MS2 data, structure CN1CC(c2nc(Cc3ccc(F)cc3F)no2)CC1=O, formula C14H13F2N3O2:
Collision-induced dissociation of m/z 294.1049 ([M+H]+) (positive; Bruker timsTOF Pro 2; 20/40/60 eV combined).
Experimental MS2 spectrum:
high:
127.0362 [C7H5F2+]	294.1050 [C14H14F2N3O2+]
mid:
98.0608 [C5H8NO+]	101.0203	169.0582 [C8H7F2N2+]
low:
70.0654 [C4H8N+]	107.0296 [C7H4F+]	223.0682 [C11H9F2N2O+]
Collision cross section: 168.2
